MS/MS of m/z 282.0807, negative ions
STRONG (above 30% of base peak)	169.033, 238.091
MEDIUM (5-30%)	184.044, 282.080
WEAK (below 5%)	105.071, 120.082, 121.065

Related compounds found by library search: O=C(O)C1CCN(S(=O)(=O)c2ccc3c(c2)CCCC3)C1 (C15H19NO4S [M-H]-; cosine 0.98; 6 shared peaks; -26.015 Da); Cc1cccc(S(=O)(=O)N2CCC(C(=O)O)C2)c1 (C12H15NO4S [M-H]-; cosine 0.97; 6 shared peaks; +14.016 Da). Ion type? [M-H]-. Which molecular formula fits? C13H17NO4S. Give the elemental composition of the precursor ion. C13H16NO4S-. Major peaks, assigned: 238.091 C12H16NO2S-, 184.044 C8H10NO2S-, 169.033 C8H9O2S-, 105.071 C8H9-. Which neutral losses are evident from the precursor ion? CO2 (carbon dioxide) to 238.091. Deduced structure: Cc1ccc(S(=O)(=O)N2CCC(C(=O)O)C2)cc1C. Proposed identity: 1-(3,4-dimethylbenzenesulfonyl)pyrrolidine-3-carboxylic acid. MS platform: Bruker timsTOF Pro 2. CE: stepped 20/40/60 eV. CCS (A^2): 168.0.
